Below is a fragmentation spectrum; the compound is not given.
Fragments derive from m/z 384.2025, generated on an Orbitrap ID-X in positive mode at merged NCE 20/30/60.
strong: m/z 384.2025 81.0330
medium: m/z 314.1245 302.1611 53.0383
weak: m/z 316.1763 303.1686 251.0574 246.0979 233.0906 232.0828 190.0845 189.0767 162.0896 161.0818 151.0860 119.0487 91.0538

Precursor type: [M+H]+
So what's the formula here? C20H25N5O3
Proposed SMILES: Cc1c(C)n2c3c(=O)n(CCC(C)C)c(=O)n(C)c3nc2n1Cc1ccco1
